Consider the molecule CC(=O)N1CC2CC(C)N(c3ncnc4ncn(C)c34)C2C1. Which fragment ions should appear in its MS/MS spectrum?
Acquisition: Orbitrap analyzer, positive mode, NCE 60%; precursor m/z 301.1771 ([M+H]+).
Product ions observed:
++ (5-30%): m/z 81.0697 [C6H9+] / 93.0697 [C7H9+] / 162.0772 [C7H8N5+] / 176.0930 [C8H10N5+] / 200.0931 [C10H10N5+] / 214.1086 [C11H12N5+] / 259.1664 [C13H19N6+]
+++ (above 30% of base peak): m/z 68.0493 [C4H6N+] / 110.0963 [C7H12N+] / 150.0773 [C6H8N5+] / 174.0774 [C8H8N5+] / 242.1399 [C13H16N5+]
